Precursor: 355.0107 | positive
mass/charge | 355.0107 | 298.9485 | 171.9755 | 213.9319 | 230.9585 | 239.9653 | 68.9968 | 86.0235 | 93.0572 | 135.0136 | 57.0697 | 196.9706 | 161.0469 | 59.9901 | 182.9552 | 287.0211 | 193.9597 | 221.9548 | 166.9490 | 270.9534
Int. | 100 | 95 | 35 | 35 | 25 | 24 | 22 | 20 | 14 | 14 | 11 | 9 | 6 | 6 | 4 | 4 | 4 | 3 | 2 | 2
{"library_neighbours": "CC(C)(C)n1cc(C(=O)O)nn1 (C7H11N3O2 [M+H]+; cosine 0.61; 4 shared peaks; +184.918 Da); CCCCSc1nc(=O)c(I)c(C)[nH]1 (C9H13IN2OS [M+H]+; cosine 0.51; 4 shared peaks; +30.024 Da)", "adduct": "[M+H]+", "formula": "C14H15BrN2O2S", "neutral_losses": "C4H8 (butene) to 298.9485", "groups": "thioether, benzene ring, pyrimidine, aryl bromide", "smiles": "CC(C)CSc1nc(O)cc(=O)n1-c1ccc(Br)cc1", "instrument": "Orbitrap ID-X, MSn scans merged into one pseudo-MS2", "collision_energy": "NCE 20/30/40/60 merged"}
